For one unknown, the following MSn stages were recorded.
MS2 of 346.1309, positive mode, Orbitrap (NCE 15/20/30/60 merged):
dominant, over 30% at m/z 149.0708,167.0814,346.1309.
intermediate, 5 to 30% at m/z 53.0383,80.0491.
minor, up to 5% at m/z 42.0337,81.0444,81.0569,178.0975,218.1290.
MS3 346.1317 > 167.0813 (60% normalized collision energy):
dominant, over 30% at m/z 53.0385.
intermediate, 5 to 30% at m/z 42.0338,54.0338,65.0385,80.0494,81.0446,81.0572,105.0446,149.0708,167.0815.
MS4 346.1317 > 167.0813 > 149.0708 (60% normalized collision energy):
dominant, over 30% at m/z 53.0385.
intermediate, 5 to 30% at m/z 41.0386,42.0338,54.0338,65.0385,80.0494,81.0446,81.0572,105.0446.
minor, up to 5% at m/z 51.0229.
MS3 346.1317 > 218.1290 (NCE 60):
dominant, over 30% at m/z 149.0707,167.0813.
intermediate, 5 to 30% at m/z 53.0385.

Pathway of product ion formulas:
C18H21ClN3O2+ -(C6H5ClO)-> C12H16N3O+
- Which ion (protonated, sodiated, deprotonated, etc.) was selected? [M+H]+
- Based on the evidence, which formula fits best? C18H20ClN3O2
- Best-matching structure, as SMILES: c1c(C(=O)N2CCC(Oc3ccccc3Cl)C2)nn(C)c1C1CC1
- Common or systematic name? 3-[3-(2-chlorophenoxy)pyrrolidine-1-carbonyl]-5-cyclopropyl-1-methyl-1H-pyrazole
